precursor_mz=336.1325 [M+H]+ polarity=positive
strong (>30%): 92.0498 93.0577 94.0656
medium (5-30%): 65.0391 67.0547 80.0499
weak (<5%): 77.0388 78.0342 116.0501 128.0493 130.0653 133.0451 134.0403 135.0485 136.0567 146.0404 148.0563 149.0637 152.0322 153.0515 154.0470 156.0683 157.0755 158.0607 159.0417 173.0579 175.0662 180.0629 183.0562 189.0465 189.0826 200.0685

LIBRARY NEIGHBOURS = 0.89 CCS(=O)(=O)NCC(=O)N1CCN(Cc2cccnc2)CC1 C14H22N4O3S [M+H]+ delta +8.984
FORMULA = C17H16F3N3O
SMILES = O=C1NCCN(Cc2cccnc2)C1c1ccccc1C(F)(F)F
NAME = 4-[(pyridin-3-yl)methyl]-3-[2-(trifluoromethyl)phenyl]piperazin-2-one
INSTRUMENT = Bruker timsTOF Pro 2
COLLISION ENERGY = 60 eV
CCS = 170.0
